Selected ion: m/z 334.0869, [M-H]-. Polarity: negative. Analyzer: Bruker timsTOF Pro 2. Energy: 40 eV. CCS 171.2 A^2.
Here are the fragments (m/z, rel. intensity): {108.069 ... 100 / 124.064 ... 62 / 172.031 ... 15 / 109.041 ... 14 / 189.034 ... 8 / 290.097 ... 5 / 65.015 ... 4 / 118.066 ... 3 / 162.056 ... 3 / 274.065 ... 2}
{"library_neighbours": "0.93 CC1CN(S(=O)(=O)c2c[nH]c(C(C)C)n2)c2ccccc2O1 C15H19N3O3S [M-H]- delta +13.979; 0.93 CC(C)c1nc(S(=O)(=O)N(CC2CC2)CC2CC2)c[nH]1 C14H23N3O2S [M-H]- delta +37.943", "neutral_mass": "335.0940", "candidate_formulas": "C15H17N3O4S (+0.6 ppm), C11H24F2NO2PS2 (-3.7 ppm), C11H17N3O9 (-6.9 ppm), C9H22ClN3O6S (+7.1 ppm); 75 CHNOPSFCl formulas within 10 ppm", "formula": "C15H17N3O4S", "precursor_ion": "C15H16N3O4S-", "neutral_losses": "CO2 (carbon dioxide) to 290.097", "rdbe": "9", "smiles": "N1(S(=O)(=O)c2c[nH]c(C(C)C)n2)CCc2cccc(C(=O)O)c21"}
